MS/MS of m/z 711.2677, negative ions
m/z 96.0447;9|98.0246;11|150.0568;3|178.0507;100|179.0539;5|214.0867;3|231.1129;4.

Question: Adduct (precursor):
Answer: [2M-H]-
Question: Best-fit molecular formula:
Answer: C19H20N2O5
Question: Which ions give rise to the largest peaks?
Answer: 178.0507 C9H8NO3-, 98.0246 C4H4NO2-, 96.0447 C5H6NO-
Question: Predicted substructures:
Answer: carboxylic acid, amide, lactam, benzene ring, furan
Question: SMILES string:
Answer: CCc1ccccc1N1CC(C(=O)NCc2ccc(C(=O)O)o2)CC1=O
Question: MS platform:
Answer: Bruker timsTOF Pro 2
Question: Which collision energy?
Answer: 60 eV
Question: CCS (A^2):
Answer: 262.6
